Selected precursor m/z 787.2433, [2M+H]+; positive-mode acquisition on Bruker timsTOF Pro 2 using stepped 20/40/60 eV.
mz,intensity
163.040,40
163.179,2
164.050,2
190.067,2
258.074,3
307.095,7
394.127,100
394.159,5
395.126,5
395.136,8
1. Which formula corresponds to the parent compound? C20H18F3NO4
2. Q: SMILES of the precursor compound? O=C(c1cccc2c1OCCO2)N1CCOC(c2cccc(C(F)(F)F)c2)C1
3. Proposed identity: 4-(2,3-dihydro-1,4-benzodioxine-5-carbonyl)-2-[3-(trifluoromethyl)phenyl]morpholine
